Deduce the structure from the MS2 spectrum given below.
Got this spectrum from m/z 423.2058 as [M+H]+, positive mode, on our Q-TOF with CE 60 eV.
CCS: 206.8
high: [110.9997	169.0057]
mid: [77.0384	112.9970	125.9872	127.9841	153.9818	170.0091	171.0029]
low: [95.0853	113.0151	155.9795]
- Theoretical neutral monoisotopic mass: 422.1972
- Annotated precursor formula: C22H32ClN2O4+
- Which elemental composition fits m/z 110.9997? C6H4Cl+
- what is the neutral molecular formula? C22H31ClN2O4
- What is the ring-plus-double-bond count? 8
- Which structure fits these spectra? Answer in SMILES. COc1ccc(Cl)cc1C(=O)N1CCC(C(=O)NC2C(C)C(OC)C2(C)C)CC1
